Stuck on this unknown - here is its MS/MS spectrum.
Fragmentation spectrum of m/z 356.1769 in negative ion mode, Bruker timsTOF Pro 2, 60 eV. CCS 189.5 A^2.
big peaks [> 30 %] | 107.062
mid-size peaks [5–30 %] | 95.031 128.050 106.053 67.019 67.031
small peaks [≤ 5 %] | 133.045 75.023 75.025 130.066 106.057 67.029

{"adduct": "[M-H]-", "neutral_mass": "357.1853", "precursor_ion": "C20H23FN3O2-", "fragments": "128.050 C9H6N-, 107.062 C6H7N2-, 95.031 C6H4F-", "formula": "C20H24FN3O2", "rdbe": "10", "groups": "amide, benzene ring, pyrazole, aryl fluoride", "smiles": "CC(C)n1nccc1C1OCCC1C(=O)NC1CC1c1ccccc1F", "name": "(2S,3S)-N-[2-(2-fluorophenyl)cyclopropyl]-2-[1-(propan-2-yl)-1H-pyrazol-5-yl]oxolane-3-carboxamide"}
